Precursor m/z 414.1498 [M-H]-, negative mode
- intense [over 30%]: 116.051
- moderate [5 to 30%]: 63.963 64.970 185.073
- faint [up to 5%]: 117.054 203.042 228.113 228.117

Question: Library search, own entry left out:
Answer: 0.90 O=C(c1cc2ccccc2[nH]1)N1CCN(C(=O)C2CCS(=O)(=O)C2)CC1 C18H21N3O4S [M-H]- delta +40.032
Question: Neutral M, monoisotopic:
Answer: 415.1566
Question: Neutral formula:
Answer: C21H25N3O4S
Question: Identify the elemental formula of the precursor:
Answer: C21H24N3O4S-
Question: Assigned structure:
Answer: O=C(c1cc2ccccc2[nH]1)N1CCN(C(=O)C2CC23CCS(=O)(=O)CC3)CC1
Question: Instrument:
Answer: Bruker timsTOF Pro 2
Question: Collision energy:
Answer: 60 eV
Question: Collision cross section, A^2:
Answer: 198.5
